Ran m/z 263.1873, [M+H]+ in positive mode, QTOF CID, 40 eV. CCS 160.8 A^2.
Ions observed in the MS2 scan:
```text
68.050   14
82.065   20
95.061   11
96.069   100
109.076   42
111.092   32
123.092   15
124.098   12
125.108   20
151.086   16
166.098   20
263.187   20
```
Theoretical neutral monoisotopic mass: 262.1794
Formula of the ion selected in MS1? C14H23N4O+
Can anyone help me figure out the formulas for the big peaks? 166.098 C8H12N3O+; 151.086 C8H11N2O+; 125.108 C7H13N2+; 123.092 C7H11N2+; 111.092 C6H11N2+; 109.076 C6H9N2+; 96.069 C5H8N2+; 82.065 C5H8N+
Suggest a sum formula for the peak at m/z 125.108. C7H13N2+
From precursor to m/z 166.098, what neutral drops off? C6H11N
Which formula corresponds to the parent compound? C14H22N4O
Determine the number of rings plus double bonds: 6
Groups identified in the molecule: amide; nitrile; imidazole
Which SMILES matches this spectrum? C(C)N(CC(C)C#N)C(=O)Cn1ccnc1C(C)C
Molecule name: N-(2-cyano-2-methylethyl)-N-ethyl-2-[2-(propan-2-yl)-1H-imidazol-1-yl]acetamide
